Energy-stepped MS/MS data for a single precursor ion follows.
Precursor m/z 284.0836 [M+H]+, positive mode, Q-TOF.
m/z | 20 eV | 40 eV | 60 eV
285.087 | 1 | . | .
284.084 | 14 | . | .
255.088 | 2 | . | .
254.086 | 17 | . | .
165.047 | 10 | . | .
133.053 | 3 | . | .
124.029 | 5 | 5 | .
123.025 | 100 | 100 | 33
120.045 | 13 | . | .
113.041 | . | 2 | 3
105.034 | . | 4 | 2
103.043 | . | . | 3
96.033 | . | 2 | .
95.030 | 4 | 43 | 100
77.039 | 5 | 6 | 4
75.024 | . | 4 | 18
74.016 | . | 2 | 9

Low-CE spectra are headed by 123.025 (C7H4FO+); high-CE spectra are headed by 95.030 (C6H4F+).
Annotated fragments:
123.025 C7H4FO+, 95.030 C6H4F+
What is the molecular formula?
C15H10FN3O2
Candidate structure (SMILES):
O=C(Nc1nonc1-c1ccccc1)c1ccc(F)cc1
